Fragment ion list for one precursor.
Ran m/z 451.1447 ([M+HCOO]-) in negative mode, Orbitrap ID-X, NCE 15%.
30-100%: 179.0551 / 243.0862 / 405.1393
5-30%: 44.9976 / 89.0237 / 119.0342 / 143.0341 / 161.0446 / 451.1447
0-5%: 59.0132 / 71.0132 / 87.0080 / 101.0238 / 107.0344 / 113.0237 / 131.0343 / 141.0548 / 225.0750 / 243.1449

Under [M+HCOO]-, neutral M equals 451.1447 - 44.9982 = 406.1465 Da.
Mass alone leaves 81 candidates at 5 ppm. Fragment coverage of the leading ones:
C16H21F3N4O5 +0.2 ppm, 85%
C14H18N10O5 +0.8 ppm, 85%
C18H27FO7S +0.8 ppm, 85%
C17H26O11 -2.5 ppm, 85%
Fragment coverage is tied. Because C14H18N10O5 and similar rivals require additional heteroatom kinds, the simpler C17H26O11 is chosen (-2.5 ppm; RDBE 5).
Fragments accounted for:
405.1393 C17H25O11-, loss of formic acid from the adduct (CH2O2)
243.0862 C11H15O6-, loss of C7H12O7
179.0551 C6H11O6-, loss of C12H16O7
89.0237 C3H5O3-, loss of C15H22O10
44.9976 CHO2-, loss of C17H26O11
Verdict: Morroniside, formula C17H26O11, SMILES C12C(C)OC(O)CC1C(C(=O)OC)=COC2OC1OC(CO)C(O)C(O)C1O.
Because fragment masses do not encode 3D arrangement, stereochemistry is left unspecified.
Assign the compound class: Organooxygen compounds / Carbohydrates and carbohydrate conjugates
Reported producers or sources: Lonicera tatarica, Lonicera japonica, Cornus officinalis, Lonicera periclymenum and others
